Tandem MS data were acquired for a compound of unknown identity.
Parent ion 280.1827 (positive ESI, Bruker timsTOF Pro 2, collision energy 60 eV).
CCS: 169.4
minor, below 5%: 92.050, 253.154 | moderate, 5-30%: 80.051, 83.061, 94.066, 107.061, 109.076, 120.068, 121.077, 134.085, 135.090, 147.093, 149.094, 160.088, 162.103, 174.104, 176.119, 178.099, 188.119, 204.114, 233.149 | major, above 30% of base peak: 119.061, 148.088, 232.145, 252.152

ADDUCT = [M+H]+
FRAGMENTS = 252.152 C13H19FN3O+; 232.145 C13H18N3O+; 121.077 C7H9N2+
NEUTRAL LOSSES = C2H4 (ethylene) to 252.152
FORMULA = C15H22FN3O
SMILES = Cc1cc(N2CCOC(CCF)C2)nc(C2CCC2)n1
